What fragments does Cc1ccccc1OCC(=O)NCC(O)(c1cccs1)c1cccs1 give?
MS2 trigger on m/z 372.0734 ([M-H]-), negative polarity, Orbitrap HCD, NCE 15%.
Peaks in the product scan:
41.998(101) "CNO-";75.008(82);107.049(1000) "C7H7O-";126.985(43)
138.001(33) "C6H4NOS-";180.011(332) "C8H6NO2S-";288.068(776)
